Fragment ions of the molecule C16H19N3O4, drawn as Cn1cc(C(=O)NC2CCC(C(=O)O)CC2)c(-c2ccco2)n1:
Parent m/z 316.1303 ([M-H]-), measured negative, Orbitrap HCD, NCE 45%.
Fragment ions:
41.998 → 10;
124.076 → 12;
125.060 → 3;
132.032 → 50;
147.056 → 100;
162.067 → 9;
168.066 → 20;
316.130 → 13
